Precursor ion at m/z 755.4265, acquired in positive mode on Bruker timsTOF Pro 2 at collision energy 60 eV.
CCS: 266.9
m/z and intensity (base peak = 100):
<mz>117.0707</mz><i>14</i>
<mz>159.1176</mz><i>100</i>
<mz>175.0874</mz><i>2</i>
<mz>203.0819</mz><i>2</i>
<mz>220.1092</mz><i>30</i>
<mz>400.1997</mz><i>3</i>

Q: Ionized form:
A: [2M+H]+
Q: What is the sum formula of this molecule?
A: C23H27N3O2
Q: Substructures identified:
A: amide, benzene ring, pyridine, pyrrolidine
Q: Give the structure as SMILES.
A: CC1(C)CCc2ccccc2C1NC(=O)c1cccc(C(=O)N2CCCC2)n1
